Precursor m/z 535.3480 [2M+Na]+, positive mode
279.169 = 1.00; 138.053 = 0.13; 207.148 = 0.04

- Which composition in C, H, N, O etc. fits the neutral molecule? C13H24N2O3
- Composition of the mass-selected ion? C26H48N4NaO6+
- Fragment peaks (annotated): 207.148 C10H20N2NaO+; 138.053 C5H9NNaO2+
- SMILES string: CC(C(=O)O)N(C)CC(=O)N1C(C)CCCC1C
- MS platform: Bruker timsTOF Pro 2
- CE: 20/40/60 eV combined
- CCS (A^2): 231.2
